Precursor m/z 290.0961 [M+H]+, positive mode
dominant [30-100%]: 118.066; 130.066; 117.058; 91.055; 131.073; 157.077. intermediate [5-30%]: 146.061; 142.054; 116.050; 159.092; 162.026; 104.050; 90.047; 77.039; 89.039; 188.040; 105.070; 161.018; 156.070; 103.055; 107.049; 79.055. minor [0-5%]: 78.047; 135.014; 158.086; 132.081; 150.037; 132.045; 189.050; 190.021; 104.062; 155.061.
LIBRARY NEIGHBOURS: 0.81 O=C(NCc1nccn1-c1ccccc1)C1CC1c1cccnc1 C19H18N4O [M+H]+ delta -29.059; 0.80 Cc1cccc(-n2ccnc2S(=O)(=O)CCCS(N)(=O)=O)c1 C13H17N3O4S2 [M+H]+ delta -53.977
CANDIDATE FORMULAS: C14H15N3O2S (+1.1 ppm), C13H20ClNO2S (-5.2 ppm), C8H18Cl2FN5O (+5.5 ppm), C16H16ClNO2 (+6.5 ppm); 41 CHNOPSFCl formulas within 10 ppm
FORMULA: C14H15N3O2S
PRECURSOR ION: C14H16N3O2S+
FRAGMENTS: 162.026 C8H6N2S+; 159.092 C10H11N2+; 157.077 C10H9N2+; 142.054 C9H6N2+; 91.055 C7H7+
DIAGNOSTIC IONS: 77.039 = phenyl
SMILES: Cc1cccc(-n2ccnc2S(=O)(=O)CCCC#N)c1
INSTRUMENT: Bruker timsTOF Pro 2
COLLISION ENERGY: 60 eV
CCS: 158.4
